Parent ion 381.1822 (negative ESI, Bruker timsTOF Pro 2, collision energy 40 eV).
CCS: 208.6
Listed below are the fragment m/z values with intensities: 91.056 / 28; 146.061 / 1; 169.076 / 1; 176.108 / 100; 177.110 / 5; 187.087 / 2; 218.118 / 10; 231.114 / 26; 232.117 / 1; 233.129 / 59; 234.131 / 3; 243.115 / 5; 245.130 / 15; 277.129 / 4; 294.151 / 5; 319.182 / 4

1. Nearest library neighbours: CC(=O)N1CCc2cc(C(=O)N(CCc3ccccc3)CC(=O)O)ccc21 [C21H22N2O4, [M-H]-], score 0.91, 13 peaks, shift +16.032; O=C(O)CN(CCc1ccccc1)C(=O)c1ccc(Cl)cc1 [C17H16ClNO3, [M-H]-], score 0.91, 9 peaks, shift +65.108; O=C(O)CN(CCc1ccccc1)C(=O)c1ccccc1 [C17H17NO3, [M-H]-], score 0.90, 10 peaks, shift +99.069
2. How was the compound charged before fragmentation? [M-H]-
3. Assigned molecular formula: C22H26N2O4
4. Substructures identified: carboxylic acid, amide, tertiary amine, benzene ring, morpholine
5. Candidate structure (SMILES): O=C(O)CN(CCc1ccccc1)C(=O)c1ccc(CN2CCOCC2)cc1
